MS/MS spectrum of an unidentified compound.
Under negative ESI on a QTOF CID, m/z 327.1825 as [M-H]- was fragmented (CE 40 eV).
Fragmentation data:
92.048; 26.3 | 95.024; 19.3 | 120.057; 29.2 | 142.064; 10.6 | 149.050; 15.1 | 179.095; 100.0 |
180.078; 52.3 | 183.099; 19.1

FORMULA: C18H24N4O2
NAME: N-[3-(2-methoxyethyl)-1-methyl-1H-pyrazol-5-yl]-3-methyl-2-phenylazetidine-1-carboxamide
SMILES: COCCc1cc(NC(=O)N2CC(C)C2c2ccccc2)n(C)n1
